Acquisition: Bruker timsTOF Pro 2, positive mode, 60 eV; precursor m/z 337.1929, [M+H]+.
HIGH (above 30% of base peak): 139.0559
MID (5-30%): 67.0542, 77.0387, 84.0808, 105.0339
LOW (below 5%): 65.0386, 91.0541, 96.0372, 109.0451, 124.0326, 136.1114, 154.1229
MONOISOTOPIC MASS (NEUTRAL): 336.1849. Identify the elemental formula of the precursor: C18H26FN2O3+. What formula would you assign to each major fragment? 139.0559 C8H8FO+; 105.0339 C7H5O+; 84.0808 C5H10N+; 77.0387 C6H5+; 67.0542 C5H7+. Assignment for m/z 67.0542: C5H7+. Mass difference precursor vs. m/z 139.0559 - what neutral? C10H18N2O2. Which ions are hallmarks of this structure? 109.0451 = fluorobenzyl, 77.0387 = phenyl. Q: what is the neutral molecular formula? C18H25FN2O3. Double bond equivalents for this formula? 7. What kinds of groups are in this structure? amide; alcohol; methoxy; tertiary amine; benzene ring; pyrrolidine; aryl fluoride. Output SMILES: COc1ccc(CC(=O)NC2CCCC2N2CCC(O)C2)cc1F.
